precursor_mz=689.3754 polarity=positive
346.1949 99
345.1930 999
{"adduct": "[2M+H]+", "formula": "C18H24N4O3", "instrument": "Bruker timsTOF Pro 2", "collision_energy": "20 eV", "ccs": "254.8"}
